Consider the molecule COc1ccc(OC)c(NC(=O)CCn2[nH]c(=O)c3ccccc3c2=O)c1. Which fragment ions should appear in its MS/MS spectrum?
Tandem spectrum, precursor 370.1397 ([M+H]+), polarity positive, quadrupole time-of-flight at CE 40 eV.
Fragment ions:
130.0290	12	C8H4NO+
139.0629	6	C7H9NO2+
148.0397	6	C8H6NO2+
154.0864	14	C8H12NO2+
163.0506	68	C8H7N2O2+
175.0505	100	C9H7N2O2+
190.0857	4	C11H12NO2+
217.0607	12	C11H9N2O3+
Ion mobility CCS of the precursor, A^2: 190.7
